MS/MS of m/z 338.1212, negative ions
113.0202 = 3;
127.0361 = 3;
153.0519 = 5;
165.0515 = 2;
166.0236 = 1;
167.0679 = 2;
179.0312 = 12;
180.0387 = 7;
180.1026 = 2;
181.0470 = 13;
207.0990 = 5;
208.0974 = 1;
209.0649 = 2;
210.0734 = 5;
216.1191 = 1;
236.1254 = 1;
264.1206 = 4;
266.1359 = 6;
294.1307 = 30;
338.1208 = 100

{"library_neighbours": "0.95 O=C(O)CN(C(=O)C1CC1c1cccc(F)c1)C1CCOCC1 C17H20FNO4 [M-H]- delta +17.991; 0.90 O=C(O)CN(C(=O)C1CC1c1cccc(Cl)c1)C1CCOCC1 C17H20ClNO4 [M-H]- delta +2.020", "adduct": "[M-H]-", "formula": "C17H19F2NO4", "rdbe": "8", "name": "2-{1-[2-(3,4-difluorophenyl)cyclopropyl]-N-(oxan-4-yl)formamido}acetic acid", "smiles": "C1CC(N(CC(=O)O)C(=O)C2CC2c2ccc(F)c(F)c2)CCO1", "instrument": "Bruker timsTOF Pro 2", "collision_energy": "20 eV", "ccs": "179.8"}
